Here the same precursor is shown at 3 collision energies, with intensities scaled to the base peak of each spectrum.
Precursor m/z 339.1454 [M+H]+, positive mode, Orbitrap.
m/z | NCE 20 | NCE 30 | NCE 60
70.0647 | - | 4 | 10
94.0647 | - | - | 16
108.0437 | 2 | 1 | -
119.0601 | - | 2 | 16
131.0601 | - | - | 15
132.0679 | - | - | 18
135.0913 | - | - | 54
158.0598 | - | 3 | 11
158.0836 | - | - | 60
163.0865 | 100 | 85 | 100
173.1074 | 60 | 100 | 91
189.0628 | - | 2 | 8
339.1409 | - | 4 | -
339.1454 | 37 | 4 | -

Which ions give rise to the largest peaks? 173.1074 C11H13N2+; 163.0865 C9H11N2O+; 158.0836 C10H10N2+; 158.0598 C10H8NO+; 132.0679 C8H8N2+; 131.0601 C8H7N2+; 119.0601 C7H7N2+; 70.0647 C4H8N+
Write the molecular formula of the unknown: C18H18N4O3
In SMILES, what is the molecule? CC(C)C(NC(=O)c1ccc(C(=O)O)cn1)c1nc2ccccc2[nH]1
